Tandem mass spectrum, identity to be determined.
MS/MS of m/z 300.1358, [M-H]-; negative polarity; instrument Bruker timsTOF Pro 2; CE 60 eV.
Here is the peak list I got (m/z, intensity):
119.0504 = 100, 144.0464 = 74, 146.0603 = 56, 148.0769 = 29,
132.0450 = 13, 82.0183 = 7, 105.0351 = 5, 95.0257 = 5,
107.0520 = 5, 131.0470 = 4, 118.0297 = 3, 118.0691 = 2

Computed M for [M-H]-: 300.1358 + 1.0073 = 301.1431
Mass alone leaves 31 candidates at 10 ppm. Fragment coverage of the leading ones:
C9H19N9OS -0.8 ppm, 99%
C16H19N3O3 +1.4 ppm, 98%
C13H20FN3O4 -2.4 ppm, 99%
C10H20N7O2P +4.9 ppm, 98%
Fragment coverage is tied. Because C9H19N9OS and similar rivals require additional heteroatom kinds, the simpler C16H19N3O3 is chosen (+1.4 ppm; RDBE 9).
Annotated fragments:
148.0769 C9H10NO-, loss of C7H8N2O2
146.0603 C9H8NO-, loss of C7H10N2O2
144.0464 C9H6NO-, loss of C7H12N2O2
132.0450 C8H6NO-, loss of C8H12N2O2
119.0504 C8H7O-, loss of C8H11N3O2
107.0520 C7H7O-, loss of C9H11N3O2
105.0351 C7H5O-, loss of C9H13N3O2
95.0257 C4H3N2O-, loss of C12H15NO2
82.0183 C3H2N2O-, loss of C13H16NO2
Likely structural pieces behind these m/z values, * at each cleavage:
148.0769 *N1CCc2ccc(O)cc2C1
146.0603 *N1CCc2ccc(O)cc2C1
95.0257 *Cc1nc(C)no1
82.0183 *c1nc(C)no1
Pretty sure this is Cc1noc(CCCC(=O)N2CCc3ccc(O)cc3C2)n1 - formula checks out as C16H19N3O3.
